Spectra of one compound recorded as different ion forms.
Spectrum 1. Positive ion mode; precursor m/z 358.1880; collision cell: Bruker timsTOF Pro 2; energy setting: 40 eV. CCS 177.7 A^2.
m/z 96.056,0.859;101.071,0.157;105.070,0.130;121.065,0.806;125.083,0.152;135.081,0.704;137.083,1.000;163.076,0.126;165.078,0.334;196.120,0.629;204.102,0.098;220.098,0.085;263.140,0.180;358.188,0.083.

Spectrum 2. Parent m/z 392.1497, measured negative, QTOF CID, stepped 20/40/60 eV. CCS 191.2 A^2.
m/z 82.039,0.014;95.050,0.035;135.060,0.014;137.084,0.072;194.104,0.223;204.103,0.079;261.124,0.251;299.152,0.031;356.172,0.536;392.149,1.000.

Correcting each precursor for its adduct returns 357.1807 from 358.1880 as [M+H]+, 357.1803 from 392.1497 as [M+Cl]-.
1. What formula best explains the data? C18H23N5O3
2. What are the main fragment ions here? from the [M+Cl]- precursor, 356.172 C18H22N5O3-; 261.124 C14H17N2O3-; 204.103 C12H14NO2-; 194.104 C8H12N5O-; 95.050 C6H7O-
3. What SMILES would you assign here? CNC(=O)C1Cn2c(C)nnc2CN1C(=O)CCc1cccc(OC)c1
